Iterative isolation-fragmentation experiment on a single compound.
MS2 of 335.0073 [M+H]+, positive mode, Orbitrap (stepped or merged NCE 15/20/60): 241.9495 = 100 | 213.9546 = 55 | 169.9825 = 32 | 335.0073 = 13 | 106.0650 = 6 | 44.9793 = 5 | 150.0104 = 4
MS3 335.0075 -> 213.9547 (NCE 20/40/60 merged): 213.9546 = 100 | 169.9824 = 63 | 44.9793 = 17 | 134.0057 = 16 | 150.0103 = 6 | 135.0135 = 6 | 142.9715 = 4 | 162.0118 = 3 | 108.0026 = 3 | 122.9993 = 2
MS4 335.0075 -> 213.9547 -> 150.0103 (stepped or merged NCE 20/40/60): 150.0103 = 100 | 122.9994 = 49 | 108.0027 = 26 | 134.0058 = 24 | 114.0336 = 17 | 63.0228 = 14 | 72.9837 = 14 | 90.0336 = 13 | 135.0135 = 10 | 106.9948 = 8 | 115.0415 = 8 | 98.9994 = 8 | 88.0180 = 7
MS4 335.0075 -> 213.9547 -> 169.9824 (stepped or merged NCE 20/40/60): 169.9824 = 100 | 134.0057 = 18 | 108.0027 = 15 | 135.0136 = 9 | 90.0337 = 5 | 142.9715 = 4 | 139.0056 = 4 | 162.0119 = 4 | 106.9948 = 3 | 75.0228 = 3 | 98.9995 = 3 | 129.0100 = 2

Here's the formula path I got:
C15H12ClN2OS2+ -(C7H7NO)-> C8H5ClNS2+ -(CS)-> C7H5ClNS+
Formula: C15H11ClN2OS2
Name: 2-[(5-chloro-1,3-benzothiazol-2-yl)sulfanyl]-N-phenylacetamide
Smiles: Clc1ccc2sc(SCC(=O)Nc3ccccc3)nc2c1
